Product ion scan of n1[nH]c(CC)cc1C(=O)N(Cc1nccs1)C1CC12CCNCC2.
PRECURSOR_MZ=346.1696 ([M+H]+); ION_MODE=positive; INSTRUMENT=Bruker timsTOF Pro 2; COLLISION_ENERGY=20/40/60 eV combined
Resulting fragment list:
98.006 158 C4H4NS+
110.097 229 C7H12N+
123.056 999 C6H7N2O+
220.055 66 C10H10N3OS+
224.122 57 C11H18N3S+
237.081 135 C10H13N4OS+
249.081 76 C11H13N4OS+
346.170 914 C17H24N5OS+
Ion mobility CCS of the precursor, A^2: 182.9
